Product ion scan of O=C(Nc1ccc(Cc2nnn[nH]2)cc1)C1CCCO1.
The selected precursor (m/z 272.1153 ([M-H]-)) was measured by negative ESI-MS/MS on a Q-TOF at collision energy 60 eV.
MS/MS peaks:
{"productMz": [92.050, 84.045, 118.069, 116.051, 117.046, 119.059, 119.062, 92.056, 157.041, 118.064],
 "h": [1000, 391, 311, 286, 224, 145, 138, 135, 125, 100],
 "label": ["C6H6N-", "C4H6NO-", "C8H8N-", "C8H6N-", "", "", "", "", "", ""]}
CCS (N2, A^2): 177.9
